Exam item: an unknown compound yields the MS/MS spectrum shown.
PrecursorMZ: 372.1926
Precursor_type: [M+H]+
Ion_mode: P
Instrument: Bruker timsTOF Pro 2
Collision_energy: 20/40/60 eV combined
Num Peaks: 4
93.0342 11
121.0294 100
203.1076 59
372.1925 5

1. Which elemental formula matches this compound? C20H25N3O4
2. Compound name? (3R,5R)-1-[4-(cyclohexyloxy)benzoyl]-5-(5-methyl-1,3,4-oxadiazol-2-yl)pyrrolidin-3-ol
3. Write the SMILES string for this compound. Cc1nnc(C2CC(O)CN2C(=O)c2ccc(OC3CCCCC3)cc2)o1
